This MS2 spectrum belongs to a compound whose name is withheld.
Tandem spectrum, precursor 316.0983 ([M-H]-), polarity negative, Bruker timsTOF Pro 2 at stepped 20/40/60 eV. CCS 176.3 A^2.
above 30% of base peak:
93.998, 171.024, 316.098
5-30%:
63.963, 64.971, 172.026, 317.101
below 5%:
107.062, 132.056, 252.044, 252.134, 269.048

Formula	C12H19N3O5S
Smiles	CNS(=O)(=O)c1ccc(C(=O)NC(C)C(OC)OC)cn1
